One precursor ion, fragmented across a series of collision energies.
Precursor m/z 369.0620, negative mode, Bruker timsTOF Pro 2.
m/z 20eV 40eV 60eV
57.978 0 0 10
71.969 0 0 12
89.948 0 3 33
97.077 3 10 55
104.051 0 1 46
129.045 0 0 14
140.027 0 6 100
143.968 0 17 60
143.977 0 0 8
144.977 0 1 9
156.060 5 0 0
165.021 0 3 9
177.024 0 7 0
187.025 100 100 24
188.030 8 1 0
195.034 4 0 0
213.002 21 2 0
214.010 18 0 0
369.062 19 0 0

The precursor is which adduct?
[M-H]-
Peak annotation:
214.010 C9H9ClNOS-; 140.027 C7H7ClN-; 104.051 C7H6N-; 71.969 C2OS-
Deduce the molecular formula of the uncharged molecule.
C15H19ClN4OS2
Structure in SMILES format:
Cc1ccc(NC(=O)CSc2nnc(NCC(C)C)s2)c(Cl)c1
